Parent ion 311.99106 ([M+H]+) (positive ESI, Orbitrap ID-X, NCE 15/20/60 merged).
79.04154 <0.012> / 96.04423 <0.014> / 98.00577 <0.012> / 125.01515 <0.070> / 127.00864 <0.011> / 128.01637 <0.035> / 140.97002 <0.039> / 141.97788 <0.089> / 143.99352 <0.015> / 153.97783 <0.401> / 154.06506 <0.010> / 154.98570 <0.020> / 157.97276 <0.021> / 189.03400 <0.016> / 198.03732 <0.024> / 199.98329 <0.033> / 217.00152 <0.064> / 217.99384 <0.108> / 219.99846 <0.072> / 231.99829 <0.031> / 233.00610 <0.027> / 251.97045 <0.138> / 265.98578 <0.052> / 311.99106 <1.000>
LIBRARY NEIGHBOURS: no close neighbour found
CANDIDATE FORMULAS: C13H10ClNO2S2 (-1.2 ppm), C8H7FNO9P (-1.5 ppm), C8H11Cl2N5S2 (+1.6 ppm), C10H8ClF2NO4S (+2.3 ppm); 37 CHNOPSFCl formulas within 5 ppm
FORMULA: C13H10ClNO2S2
PRECURSOR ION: C13H11ClNO2S2+
FRAGMENTS: 251.97045 C11H7ClNS2+, 153.97783 C6H4NS2+, 141.97788 C5H4NS2+
DIAGNOSTIC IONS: 125.01515 = chlorobenzyl
SMILES: O=C(O)CSc1cccnc1Sc1ccc(Cl)cc1
